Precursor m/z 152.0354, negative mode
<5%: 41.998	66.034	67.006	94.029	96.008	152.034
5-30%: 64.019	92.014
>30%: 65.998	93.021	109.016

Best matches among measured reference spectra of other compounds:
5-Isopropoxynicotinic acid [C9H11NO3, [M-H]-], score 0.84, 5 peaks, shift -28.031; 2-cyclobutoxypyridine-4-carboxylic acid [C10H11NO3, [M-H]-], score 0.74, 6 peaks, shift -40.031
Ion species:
[M-H]-
Neutral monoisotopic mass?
153.0426
MolecularFormula:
C7H7NO3
Enter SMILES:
COC(=O)c1ccc(O)cn1
Instrument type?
Orbitrap ID-X
Collision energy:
NCE 60
